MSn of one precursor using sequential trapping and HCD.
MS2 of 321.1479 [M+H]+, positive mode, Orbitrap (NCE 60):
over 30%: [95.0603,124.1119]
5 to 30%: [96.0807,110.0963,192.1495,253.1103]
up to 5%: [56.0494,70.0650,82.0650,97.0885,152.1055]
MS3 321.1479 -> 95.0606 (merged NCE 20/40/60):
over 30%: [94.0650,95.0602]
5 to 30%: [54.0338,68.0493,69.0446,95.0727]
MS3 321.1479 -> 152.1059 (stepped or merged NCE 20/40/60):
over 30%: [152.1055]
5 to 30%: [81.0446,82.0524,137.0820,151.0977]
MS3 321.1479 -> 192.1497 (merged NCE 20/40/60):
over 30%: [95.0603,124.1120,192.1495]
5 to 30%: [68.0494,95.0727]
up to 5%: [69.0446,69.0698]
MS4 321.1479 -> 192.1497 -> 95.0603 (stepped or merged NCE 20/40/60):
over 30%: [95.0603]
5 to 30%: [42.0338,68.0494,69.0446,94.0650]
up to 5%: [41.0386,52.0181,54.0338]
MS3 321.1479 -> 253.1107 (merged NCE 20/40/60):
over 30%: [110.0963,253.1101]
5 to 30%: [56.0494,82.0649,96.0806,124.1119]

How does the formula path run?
C16H22ClN4O+ -(C11H15ClN2O)-> C5H7N2+
C16H22ClN4O+ -(C5H4ClNO)-> C11H18N3+ -(C6H11N)-> C5H7N2+
C16H22ClN4O+ -(C3H4N2)-> C13H18ClN2O+
Formula	C16H21ClN4O
Smiles	Clc1cnccc1OCC1CCN(CCn2cccn2)CC1
Name	3-chloro-4-({1-[2-(1H-pyrazol-1-yl)ethyl]piperidin-4-yl}methoxy)pyridine
